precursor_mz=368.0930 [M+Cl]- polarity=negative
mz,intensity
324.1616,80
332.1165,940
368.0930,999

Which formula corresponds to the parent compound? C17H20ClN3O2
Annotated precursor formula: C17H20Cl2N3O2-
Label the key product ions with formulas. 332.1165 C17H19ClN3O2-
Structure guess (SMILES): NC(=O)C1(NC(=O)Cn2ccc3ccc(Cl)cc32)CCCCC1
Instrument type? Orbitrap ID-X
Collision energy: NCE 15
